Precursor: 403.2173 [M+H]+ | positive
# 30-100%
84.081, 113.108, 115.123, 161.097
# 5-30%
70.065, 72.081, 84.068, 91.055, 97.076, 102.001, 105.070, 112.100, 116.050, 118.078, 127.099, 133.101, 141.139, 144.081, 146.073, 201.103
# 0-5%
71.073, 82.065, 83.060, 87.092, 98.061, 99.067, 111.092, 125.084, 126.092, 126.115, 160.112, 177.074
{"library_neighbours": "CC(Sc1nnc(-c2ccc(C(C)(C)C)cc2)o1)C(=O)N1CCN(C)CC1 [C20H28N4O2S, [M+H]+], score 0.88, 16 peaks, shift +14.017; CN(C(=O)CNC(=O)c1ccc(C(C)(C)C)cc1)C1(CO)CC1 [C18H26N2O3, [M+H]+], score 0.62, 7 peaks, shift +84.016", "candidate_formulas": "C21H30N4O2S (+2.7 ppm), C13H35ClN8S2 (-3.6 ppm), C24H32FO2P (-5.9 ppm); 89 CHNOPSFCl formulas within 10 ppm", "formula": "C21H30N4O2S", "fragments": "115.123 C6H15N2+; 113.108 C6H13N2+; 112.100 C6H12N2+; 102.001 C3H4NOS+; 97.076 C5H9N2+; 84.081 C5H10N+; 84.068 C4H8N2+; 72.081 C4H10N+", "groups": "amide, tertiary amine, thioether, benzene ring, piperazine", "smiles": "CCN1CCN(C(=O)C(C)Sc2nnc(-c3ccc(C(C)(C)C)cc3)o2)CC1", "name": "2-{[5-(4-tert-butylphenyl)-1,3,4-oxadiazol-2-yl]sulfanyl}-1-(4-ethylpiperazin-1-yl)propan-1-one", "instrument": "Bruker timsTOF Pro 2", "collision_energy": "60 eV", "ccs": "205.2"}
